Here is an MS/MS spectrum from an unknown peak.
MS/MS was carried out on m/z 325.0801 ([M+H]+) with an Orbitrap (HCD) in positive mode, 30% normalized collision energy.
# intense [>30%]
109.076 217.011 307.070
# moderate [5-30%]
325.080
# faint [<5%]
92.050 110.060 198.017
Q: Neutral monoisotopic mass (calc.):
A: 324.0722
Q: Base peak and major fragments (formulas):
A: 307.070 C15H10F3N2O2+; 217.011 C9H4F3O3+; 109.076 C6H9N2+
Q: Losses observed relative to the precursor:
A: H2O (water) to 307.070
Q: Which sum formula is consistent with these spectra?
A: C15H11F3N2O3
Q: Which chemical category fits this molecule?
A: Benzenoids > Benzene and substituted derivatives > Trifluoromethylbenzenes
Q: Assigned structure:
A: Cc1cccc(NC(=O)c2ccc(C(F)(F)F)cc2C(=O)O)n1
